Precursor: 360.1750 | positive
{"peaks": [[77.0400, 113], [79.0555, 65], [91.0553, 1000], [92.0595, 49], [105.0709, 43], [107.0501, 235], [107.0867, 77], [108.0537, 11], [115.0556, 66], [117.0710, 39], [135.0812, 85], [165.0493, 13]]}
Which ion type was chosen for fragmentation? [M+H]+
Candidate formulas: C24H22FNO (-2.3 ppm), C19H25N3O2S (+2.7 ppm), C12H25F3N5O2P (-5.8 ppm), C10H25N5O9 (+6.9 ppm); 63 CHNOPSFCl formulas within 10 ppm
Neutral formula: C19H25N3O2S
Which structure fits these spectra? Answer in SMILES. C1CC(NC(C)=O)(c2nc(C)cs2)CN1Cc1ccccc1OCC
MS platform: Bruker timsTOF Pro 2
Which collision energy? 60 eV
CCS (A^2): 184.8
